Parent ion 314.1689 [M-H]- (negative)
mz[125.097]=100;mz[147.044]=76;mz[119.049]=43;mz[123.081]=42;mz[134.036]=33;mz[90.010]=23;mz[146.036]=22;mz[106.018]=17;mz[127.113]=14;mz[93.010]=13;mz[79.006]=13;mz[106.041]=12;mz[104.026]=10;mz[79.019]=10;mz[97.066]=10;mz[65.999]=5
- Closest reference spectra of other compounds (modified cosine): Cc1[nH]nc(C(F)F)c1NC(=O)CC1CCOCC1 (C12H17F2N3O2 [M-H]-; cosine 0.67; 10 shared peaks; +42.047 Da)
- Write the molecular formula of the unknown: C15H23F2N3O2
- Can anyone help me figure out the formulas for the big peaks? 125.097 C8H13O-, 123.081 C8H11O-, 119.049 C8H7O-
- Index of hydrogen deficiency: 5
- Output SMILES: CCC1CCCCC1OCC(=O)Nc1c(C(F)F)n[nH]c1C
- Which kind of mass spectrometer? Bruker timsTOF Pro 2
- Energy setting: 60 eV
- Collision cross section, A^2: 175.6
